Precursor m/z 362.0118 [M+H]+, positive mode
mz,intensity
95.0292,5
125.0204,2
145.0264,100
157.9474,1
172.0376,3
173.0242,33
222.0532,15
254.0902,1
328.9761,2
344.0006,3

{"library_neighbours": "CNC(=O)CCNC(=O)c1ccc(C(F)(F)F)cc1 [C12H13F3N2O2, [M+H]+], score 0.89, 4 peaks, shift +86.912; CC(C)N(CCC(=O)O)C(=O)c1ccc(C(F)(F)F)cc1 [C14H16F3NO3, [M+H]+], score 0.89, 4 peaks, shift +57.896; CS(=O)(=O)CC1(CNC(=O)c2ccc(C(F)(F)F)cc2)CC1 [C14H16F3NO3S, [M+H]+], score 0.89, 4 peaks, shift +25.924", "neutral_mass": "361.0038", "formula": "C13H11BrF3N3O", "smiles": "CCc1n[nH]c(NC(=O)c2cccc(C(F)(F)F)c2)c1Br", "instrument": "Bruker timsTOF Pro 2", "collision_energy": "60 eV", "ccs": "171.7"}
